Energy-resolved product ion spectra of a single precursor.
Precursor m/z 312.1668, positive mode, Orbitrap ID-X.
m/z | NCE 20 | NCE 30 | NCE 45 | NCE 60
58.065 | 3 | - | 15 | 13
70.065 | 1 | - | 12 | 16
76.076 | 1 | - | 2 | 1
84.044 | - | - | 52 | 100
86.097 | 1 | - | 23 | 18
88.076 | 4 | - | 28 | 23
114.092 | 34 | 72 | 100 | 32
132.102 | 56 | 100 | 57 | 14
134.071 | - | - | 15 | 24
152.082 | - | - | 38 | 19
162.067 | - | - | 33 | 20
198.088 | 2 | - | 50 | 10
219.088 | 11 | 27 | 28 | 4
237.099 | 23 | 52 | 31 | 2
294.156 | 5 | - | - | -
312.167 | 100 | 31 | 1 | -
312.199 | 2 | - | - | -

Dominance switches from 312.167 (C13H22N5O4+) to 84.044 (C4H6NO+) across the collision energy range.
ADDUCT	[M+H]+
FRAGMENTS	237.099 C10H13N4O3+, 219.088 C10H11N4O2+, 132.102 C6H14NO2+, 114.092 C6H12NO+, 88.076 C4H10NO+, 86.097 C5H12N+, 84.044 C4H6NO+, 70.065 C4H8N+
FORMULA	C13H21N5O4
CLASS	Organoheterocyclic compounds > Imidazopyrimidines > Purines and purine derivatives
NAME	Xanthinol
SMILES	CN(CCO)CC(O)Cn1cnc2c1c(=O)n(C)c(=O)n2C
